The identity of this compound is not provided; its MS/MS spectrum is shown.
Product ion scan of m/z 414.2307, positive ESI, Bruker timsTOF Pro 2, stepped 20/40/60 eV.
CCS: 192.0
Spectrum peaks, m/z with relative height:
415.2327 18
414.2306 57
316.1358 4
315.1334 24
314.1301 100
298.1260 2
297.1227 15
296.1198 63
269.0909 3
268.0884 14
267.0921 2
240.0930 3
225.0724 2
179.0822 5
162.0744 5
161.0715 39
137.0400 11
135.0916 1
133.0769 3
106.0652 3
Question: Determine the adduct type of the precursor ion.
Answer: [M+H]+
Question: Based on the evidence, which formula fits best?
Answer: C22H28FN5O2
Question: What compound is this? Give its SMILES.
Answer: Cc1ccc(C(=O)NCC2CCn3ncc(C(=O)N4CCN(C)CC4)c3C2)c(F)c1
